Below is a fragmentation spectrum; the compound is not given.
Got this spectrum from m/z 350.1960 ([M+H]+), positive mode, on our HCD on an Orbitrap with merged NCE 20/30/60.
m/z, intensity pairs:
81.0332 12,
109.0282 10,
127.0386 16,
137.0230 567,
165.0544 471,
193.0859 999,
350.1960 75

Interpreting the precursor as [M+H]+ gives M = 350.1960 - 1.0073, i.e. 349.1887 Da.
Against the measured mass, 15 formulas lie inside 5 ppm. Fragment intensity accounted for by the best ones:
C17H29F2NO2S 0.0 ppm, 100%
C19H27NO5 -0.6 ppm, 100%
C10H26F3N7OS +4.5 ppm, 99%
Coverage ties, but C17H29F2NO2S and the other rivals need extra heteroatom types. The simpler C19H27NO5 is right (-0.6 ppm; RDBE 7).
Fragment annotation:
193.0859 C11H13O3+, loss of C8H15NO2
165.0544 C9H9O3+, loss of C10H19NO2
137.0230 C7H5O3+, loss of C12H23NO2
Give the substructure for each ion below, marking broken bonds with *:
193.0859 *C(=O)c1ccc(OCC)c(OCC)c1
The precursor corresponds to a C19H27NO5 species with structure CCOC(=O)C1CCCN(C(=O)c2ccc(OCC)c(OCC)c2)C1.
Isomeric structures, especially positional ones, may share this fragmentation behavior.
